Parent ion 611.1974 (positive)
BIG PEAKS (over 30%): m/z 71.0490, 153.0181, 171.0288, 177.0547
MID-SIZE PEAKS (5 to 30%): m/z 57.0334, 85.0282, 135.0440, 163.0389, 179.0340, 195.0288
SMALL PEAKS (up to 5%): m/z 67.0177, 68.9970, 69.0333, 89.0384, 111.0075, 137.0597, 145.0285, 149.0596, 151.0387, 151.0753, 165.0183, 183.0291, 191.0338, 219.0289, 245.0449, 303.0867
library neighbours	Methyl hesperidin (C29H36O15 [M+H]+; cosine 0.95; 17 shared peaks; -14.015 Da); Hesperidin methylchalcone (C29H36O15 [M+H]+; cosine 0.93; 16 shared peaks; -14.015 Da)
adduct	[M+H]+
candidate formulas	C30H37ClFO8P (+0.4 ppm), C28H34O15 (+0.6 ppm), C32H32ClFN2O7 (+3.1 ppm); 448 CHNOPSFCl formulas within 5 ppm
formula	C28H34O15
fragments	177.0547 C10H9O3+, 171.0288 C7H7O5+, 153.0181 C7H5O4+, 85.0282 C4H5O2+, 71.0490 C4H7O+
class	Flavonoids / Flavonoid glycosides
smiles	COc1ccc(C2CC(=O)c3c(O)cc(OC4OC(CO)C(O)C(O)C4OC4OC(C)C(O)C(O)C4O)cc3O2)cc1O
name	Neohesperidin
instrument	Orbitrap ID-X
collision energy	NCE 60
